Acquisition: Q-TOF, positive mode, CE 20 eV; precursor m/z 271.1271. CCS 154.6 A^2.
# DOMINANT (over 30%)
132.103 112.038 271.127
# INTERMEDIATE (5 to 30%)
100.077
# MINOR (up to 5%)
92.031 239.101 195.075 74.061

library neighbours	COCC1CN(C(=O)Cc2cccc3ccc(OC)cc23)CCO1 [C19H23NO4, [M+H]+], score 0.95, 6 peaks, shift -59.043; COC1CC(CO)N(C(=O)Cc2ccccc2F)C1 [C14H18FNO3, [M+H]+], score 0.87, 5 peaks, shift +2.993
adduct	[M+H]+
formula	C10H17F3N2O3
fragments	132.103 C6H14NO2+; 112.038 C3H5F3N+; 100.077 C5H10NO+
diagnostic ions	100.077 = methylene-morpholinium
smiles	COCC1CN(C(=O)CNCC(F)(F)F)CCO1
